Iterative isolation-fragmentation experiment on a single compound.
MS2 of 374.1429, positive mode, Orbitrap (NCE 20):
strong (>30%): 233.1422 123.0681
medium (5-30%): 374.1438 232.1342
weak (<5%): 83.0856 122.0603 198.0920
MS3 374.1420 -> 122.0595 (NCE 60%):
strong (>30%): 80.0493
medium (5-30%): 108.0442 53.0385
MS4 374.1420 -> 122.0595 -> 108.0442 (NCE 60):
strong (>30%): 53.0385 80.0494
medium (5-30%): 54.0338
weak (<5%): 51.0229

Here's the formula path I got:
C20H24NO4S+ -(C13H16O3S)-> C7H8NO+ -(CH2)-> C6H6NO+
adduct	[M+H]+
formula	C20H23NO4S
smiles	COc1ccc(N(C(=O)C2CCCCC2)S(=O)(=O)c2ccccc2)cc1
name	N-(cyclohexylcarbonyl)-N-(4-methoxyphenyl)benzenesulfonamide
